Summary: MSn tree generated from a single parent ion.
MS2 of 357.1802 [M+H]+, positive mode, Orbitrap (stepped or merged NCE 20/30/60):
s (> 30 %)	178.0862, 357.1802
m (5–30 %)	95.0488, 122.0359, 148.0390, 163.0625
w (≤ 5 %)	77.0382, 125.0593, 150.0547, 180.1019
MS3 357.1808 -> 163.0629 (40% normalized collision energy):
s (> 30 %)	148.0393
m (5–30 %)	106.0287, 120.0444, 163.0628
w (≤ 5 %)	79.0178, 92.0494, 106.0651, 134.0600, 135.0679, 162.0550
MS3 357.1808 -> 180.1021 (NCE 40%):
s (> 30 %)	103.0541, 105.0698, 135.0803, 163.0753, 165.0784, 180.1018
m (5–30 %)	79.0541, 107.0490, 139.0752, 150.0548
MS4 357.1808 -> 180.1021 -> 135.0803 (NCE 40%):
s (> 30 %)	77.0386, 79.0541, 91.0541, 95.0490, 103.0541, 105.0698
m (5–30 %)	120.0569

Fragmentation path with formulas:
C20H25N2O4+ -(C11H16NO2)-> C9H9NO2+
C20H25N2O4+ -(C10H11NO2)-> C10H14NO2+ -(CH3NO)-> C9H11O+
Question: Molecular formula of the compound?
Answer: C20H24N2O4
Question: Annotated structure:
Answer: COc1ccc(C(C)=NN=C(C)c2ccc(OC)cc2OC)c(OC)c1
